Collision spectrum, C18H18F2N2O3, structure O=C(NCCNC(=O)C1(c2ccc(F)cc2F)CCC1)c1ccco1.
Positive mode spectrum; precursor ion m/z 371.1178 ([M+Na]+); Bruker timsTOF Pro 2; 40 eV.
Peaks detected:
[[77.0391, 8] C6H5+; [112.0006, 3]; [135.0602, 9] C9H8F+; [143.0884, 10]; [152.0346, 6]; [163.0600, 7] C7H10NNaO2+; [163.0650, 13]; [167.0604, 9]; [168.0955, 3]; [180.0715, 3]; [194.0948, 8]; [343.0869, 100] C16H14F2N2NaO3+; [371.1176, 35] C18H18F2N2NaO3+]
Collision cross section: 186.2
